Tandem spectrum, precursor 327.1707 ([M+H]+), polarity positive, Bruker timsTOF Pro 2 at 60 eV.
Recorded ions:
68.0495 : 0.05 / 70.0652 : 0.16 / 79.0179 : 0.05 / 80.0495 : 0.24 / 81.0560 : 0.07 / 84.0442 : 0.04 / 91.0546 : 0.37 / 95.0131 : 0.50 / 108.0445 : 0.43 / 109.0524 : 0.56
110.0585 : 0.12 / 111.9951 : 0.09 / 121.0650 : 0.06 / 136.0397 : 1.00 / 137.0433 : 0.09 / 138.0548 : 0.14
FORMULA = C19H22N2O3
GROUPS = amide; methoxy; benzene ring; pyridine; pyrrolidine
SMILES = COc1ccccc1CC1CCCN1C(=O)c1ccc(=O)n(C)c1
